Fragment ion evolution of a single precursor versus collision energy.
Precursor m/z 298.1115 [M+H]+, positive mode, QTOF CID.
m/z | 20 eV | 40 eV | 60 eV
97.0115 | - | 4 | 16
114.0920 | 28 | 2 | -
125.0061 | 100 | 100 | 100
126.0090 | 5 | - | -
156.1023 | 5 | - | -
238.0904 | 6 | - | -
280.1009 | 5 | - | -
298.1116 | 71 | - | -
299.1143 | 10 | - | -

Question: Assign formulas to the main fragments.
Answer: 125.0061 C6H5OS+, 114.0920 C6H12NO+, 97.0115 C5H5S+
Question: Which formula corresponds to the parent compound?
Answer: C14H19NO4S
Question: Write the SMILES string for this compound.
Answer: C(=O)(O)CCN(CC1CCCO1)C(=O)c1ccc(C)s1
